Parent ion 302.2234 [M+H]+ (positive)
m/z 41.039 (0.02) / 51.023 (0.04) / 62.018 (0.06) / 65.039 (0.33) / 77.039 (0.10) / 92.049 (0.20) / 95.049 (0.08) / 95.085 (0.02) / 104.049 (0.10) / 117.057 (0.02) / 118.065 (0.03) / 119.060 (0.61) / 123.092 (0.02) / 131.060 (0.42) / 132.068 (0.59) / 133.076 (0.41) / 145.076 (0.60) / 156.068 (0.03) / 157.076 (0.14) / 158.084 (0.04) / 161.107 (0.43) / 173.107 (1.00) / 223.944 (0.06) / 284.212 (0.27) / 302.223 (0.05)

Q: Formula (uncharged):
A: C18H27N3O
Q: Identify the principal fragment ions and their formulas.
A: 173.107 C11H13N2+, 161.107 C10H13N2+, 145.076 C9H9N2+, 132.068 C8H8N2+, 119.060 C7H7N2+
Q: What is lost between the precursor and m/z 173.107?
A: C7H15NO
Q: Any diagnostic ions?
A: 77.039 = phenyl
Q: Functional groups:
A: alcohol; secondary amine; benzene ring; imidazole
Q: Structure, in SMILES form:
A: CCCn1c(CNCC2(O)CCCCC2)nc2ccccc21
Q: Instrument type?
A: Orbitrap ID-X, MSn scans merged into one pseudo-MS2
Q: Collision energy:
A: NCE 20/30/40/60 merged
